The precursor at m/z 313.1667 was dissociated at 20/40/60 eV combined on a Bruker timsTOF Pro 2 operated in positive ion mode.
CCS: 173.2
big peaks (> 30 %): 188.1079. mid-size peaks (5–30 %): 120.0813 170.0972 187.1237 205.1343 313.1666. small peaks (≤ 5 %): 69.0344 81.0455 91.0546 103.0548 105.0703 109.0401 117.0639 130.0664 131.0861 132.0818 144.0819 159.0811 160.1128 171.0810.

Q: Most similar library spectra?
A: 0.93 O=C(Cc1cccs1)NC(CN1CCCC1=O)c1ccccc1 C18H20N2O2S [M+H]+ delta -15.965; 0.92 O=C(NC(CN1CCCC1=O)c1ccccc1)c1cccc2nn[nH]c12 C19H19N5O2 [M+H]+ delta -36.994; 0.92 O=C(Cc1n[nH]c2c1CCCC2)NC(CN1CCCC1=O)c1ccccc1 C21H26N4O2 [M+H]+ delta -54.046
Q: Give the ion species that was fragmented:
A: [M+H]+
Q: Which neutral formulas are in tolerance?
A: C14H21FN4O3 (-1.1 ppm), C17H20N4O2 (+2.6 ppm), C16H25ClN2O2 (-3.3 ppm), C14H24ClF3N2 (+4.5 ppm), C15H30Cl2O2 (-9.2 ppm); 31 CHNOPSFCl formulas within 10 ppm
Q: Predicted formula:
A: C17H20N4O2
Q: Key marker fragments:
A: 91.0546 = benzyl/tropylium
Q: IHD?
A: 10
Q: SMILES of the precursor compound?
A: O=C(Cc1ccn[nH]1)NC(CN1CCCC1=O)c1ccccc1
